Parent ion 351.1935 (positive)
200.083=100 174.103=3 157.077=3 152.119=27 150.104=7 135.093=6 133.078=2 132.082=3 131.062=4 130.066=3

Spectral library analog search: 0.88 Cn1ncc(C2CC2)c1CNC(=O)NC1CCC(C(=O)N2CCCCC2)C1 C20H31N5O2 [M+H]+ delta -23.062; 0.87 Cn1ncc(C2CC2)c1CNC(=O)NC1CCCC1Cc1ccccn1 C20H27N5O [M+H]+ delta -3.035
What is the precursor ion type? [M+H]+
Molecular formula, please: C19H22N6O
Can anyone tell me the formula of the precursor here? C19H23N6O+
Which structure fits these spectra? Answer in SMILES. Cc1cc(NC(=O)N2CCC(c3ccn[nH]3)CC2)nn1-c1ccccc1
Instrument: Bruker timsTOF Pro 2
Energy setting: 40 eV
CCS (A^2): 192.9
